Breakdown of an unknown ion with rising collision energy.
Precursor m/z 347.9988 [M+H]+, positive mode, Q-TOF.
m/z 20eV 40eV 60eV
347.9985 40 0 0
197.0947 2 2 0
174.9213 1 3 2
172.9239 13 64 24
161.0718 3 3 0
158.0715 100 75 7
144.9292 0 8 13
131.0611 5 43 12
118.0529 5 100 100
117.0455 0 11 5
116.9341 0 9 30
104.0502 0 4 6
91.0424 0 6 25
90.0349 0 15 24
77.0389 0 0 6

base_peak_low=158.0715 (C9H8N3+); base_peak_high=118.0529 (C7H6N2+)
Formula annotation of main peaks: 158.0715 C9H8N3+; 144.9292 C4H2BrO+; 118.0529 C7H6N2+; 117.0455 C7H5N2+; 116.9341 C3H2Br+; 91.0424 C6H5N+; 90.0349 C6H4N+. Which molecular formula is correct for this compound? C14H10BrN3O3. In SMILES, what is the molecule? CC(=O)Nc1ccccc1-c1noc(-c2coc(Br)c2)n1.
